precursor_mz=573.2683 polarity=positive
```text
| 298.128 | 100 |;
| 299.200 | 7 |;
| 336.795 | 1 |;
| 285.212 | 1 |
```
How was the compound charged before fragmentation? [2M+Na]+. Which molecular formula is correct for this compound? C13H17N5O2. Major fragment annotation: 298.128 C13H17N5NaO2+. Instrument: Bruker timsTOF Pro 2. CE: 20/40/60 eV combined. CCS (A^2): 223.3.
